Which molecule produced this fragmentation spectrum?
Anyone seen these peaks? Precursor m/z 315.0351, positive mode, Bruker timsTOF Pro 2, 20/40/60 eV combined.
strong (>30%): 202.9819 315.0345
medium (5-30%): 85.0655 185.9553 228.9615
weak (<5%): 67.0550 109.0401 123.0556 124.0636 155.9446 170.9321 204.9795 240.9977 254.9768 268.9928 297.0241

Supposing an [M+H]+ ion, M works out to 315.0351 - 1.0073 = 314.0278 Da.
The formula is C12H15BrN2O3 (+3.9 ppm, RDBE 6).
Subformula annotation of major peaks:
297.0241 C12H14BrN2O2+, loss of water (H2O)
228.9615 C7H6BrN2O2+, loss of C5H10O
202.9819 C6H8BrN2O+, loss of C6H8O2
185.9553 C6H5BrNO+, loss of C6H11NO2
85.0655 C5H9O+, loss of C7H7BrN2O2
Annotated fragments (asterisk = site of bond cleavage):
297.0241 *CCCCC(*)C(=O)Nc1cc(OC)c(Br)cn1
228.9615 *C(=O)Nc1cc(OC)c(Br)cn1
202.9819 *Nc1cc(OC)c(Br)cn1
185.9553 *c1cc(OC)c(Br)cn1
So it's COc1cc(NC(=O)C2CCCCO2)ncc1Br, which fits C12H15BrN2O3.
